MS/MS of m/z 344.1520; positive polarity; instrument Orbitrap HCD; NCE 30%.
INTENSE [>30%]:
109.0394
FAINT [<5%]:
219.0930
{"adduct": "[M+H]+", "formula": "C17H18FN5O2", "smiles": "Cn1cc(C(=O)NC2CCN(c3nc4c(F)cccc4o3)CC2)cn1"}
